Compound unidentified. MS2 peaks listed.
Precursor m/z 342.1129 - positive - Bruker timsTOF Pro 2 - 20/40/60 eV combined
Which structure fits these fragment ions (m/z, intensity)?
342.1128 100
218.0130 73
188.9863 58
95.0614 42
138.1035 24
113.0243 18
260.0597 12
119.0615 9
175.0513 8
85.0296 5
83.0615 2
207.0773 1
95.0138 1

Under [M+H]+, neutral M equals 342.1129 - 1.0073 = 341.1056 Da.
At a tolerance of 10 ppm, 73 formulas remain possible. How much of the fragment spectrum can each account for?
C9H14F3N7O4 -0.9 ppm, 100%
C14H19N3O5S +3.2 ppm, 100%
C16H16N5O2P +4.3 ppm, 100%
Equally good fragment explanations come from C14H19N3O5S and C9H14F3N7O4. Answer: C14H19N3O5S, with +3.2 ppm error and RDBE 7.
Interpreting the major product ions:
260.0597 C10H14NO5S+, loss of C4H6N2
218.0130 C7H8NO5S+, loss of C7H12N2
188.9863 C6H5O5S+, loss of C8H15N3
138.1035 C7H12N3+, loss of C7H8O5S
119.0615 C7H7N2+, loss of C7H13NO5S
113.0243 C5H5O3+, loss of C9H15N3O2S
95.0614 C5H7N2+, loss of C9H13NO5S
Fragment-to-structure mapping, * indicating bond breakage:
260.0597 *CN(C(C)C)S(=O)(=O)c1ccc(C(=O)OC)o1
218.0130 *CN(*)S(=O)(=O)c1ccc(C(=O)OC)o1
188.9863 *S(=O)(=O)c1ccc(C(=O)OC)o1
113.0243 *OC(=O)c1ccc(*)o1
Note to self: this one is COC(=O)c1ccc(S(=O)(=O)N(Cc2cnn(C)c2)C(C)C)o1, C14H19N3O5S.
